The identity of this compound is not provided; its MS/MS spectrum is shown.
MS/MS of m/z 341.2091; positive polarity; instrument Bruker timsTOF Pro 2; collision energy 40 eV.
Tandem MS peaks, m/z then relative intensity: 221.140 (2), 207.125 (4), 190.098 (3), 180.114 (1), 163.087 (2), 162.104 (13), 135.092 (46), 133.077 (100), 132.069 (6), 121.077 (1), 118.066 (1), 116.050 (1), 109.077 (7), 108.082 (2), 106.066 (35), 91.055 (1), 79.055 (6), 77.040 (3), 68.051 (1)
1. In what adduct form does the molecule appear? [M+H]+
2. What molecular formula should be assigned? C18H24N6O
3. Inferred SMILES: Cc1c(C2CN(Cc3cnc(C4CC4)nc3)CC2C(N)=O)cnn1C
